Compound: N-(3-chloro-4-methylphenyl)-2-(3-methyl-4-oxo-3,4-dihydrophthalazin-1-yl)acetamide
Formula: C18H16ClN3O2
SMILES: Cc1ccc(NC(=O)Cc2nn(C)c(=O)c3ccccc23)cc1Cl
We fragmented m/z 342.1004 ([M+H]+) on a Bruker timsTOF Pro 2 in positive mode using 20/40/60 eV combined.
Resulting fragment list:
103.055  4; 116.050  6 "C8H6N+"; 144.045  5 "C9H6NO+"; 145.053  10; 145.076  5 "C9H9N2+"; 146.061  31 "C9H8NO+"; 155.061  15 "C10H7N2+"; 173.072  100 "C10H9N2O+"; 201.067  20 "C11H9N2O2+"; 342.101  38 "C18H17ClN3O2+"
CCS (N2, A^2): 182.4
